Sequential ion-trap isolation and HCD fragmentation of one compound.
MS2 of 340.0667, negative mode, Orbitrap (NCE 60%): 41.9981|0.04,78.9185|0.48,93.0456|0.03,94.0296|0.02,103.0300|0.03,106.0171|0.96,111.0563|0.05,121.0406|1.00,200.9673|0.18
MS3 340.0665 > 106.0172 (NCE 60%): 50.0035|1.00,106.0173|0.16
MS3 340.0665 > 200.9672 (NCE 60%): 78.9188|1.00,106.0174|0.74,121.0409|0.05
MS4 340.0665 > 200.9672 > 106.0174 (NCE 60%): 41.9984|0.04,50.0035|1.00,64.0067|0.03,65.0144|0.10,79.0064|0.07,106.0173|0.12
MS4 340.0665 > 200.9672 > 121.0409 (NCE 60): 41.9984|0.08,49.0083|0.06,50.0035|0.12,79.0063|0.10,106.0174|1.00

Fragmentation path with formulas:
C14H19BrN3O2- -(C8H13NO)-> C6H6BrN2O- -(BrH)-> C6H5N2O-
Adduct	[M-H]-
Formula	C14H20BrN3O2
Smiles	CC(C)C1(CNC(=O)Nc2cc(=O)n(C)cc2Br)CC1
